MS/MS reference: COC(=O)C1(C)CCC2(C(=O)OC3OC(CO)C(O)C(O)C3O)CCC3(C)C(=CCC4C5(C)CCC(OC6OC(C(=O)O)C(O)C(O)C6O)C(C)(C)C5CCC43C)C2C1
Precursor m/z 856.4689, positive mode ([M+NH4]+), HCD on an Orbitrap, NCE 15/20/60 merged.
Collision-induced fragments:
(95.085, 19.9) <C7H11+>;
(173.133, 33.6) <C13H17+>;
(180.087, 27.7);
(187.148, 31.5) <C14H19+>;
(191.180, 95.8) <C14H23+>;
(247.170, 21.0) <C16H23O2+>;
(437.343, 26.9) <C30H45O2+>;
(483.348, 100.0) <C31H47O4+>
